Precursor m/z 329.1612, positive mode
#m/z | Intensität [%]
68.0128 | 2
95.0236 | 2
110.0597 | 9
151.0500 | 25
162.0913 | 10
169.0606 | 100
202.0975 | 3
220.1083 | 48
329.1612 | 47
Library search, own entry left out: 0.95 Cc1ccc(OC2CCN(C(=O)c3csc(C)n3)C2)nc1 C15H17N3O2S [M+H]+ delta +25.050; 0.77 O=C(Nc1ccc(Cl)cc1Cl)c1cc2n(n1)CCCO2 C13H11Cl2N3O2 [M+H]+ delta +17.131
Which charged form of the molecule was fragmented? [M+H]+
Exact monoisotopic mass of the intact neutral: 328.1535
Formula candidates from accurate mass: C17H20N4O3 (+1.2 ppm), C15H22F2N4S (+1.8 ppm), C14H27ClF2N2S (-3.7 ppm), C12H21ClN8O (+3.8 ppm); 20 CHNOPSFCl formulas within 5 ppm
Elemental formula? C17H20N4O3
What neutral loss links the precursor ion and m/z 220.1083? C6H7NO
Give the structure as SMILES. Cc1cccc(OC2CCN(C(=O)c3cc4n(n3)CCCO4)C2)n1
MS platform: Orbitrap ID-X
CE: merged NCE 20/30/60
